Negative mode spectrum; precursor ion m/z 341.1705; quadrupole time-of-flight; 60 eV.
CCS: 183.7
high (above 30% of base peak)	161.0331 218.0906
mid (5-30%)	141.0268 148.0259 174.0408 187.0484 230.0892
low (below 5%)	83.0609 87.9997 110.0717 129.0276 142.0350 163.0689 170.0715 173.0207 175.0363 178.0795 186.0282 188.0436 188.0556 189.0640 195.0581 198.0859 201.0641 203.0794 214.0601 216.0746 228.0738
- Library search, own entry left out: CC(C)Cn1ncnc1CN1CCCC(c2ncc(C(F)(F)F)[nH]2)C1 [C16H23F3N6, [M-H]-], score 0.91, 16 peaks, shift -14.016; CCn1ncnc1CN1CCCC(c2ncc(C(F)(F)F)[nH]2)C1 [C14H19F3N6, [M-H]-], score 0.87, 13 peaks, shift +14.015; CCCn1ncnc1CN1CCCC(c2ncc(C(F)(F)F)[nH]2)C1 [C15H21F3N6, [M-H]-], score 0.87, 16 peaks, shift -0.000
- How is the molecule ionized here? [M-H]-
- Calc. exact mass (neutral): 342.1780
- Elemental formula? C15H21F3N6
- Structural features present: tertiary amine, piperidine, imidazole, trifluoromethyl
- Common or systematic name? 1-{[1-(propan-2-yl)-1H-1,2,4-triazol-5-yl]methyl}-3-[5-(trifluoromethyl)-1H-imidazol-2-yl]piperidine
- Structural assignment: n1(C(C)C)ncnc1CN1CCCC(c2ncc(C(F)(F)F)[nH]2)C1
